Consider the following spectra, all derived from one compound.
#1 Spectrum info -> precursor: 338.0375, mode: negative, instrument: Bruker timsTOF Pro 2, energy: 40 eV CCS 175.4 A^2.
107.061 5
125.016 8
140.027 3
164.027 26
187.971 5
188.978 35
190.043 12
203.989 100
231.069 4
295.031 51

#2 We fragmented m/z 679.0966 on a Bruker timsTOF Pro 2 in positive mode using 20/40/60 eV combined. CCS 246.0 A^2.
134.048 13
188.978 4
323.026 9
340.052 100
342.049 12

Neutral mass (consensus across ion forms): 339.0448 from 338.0375 as [M-H]-; 339.0447 from 679.0966 as [2M+H]+
formula: C14H14ClN3O3S
fragments: from the [2M+H]+ precursor, 340.052 C14H15ClN3O3S+
smiles: c1(NS(=O)(=O)c2ccc(C)c(Cl)c2)cccc(NC(N)=O)c1
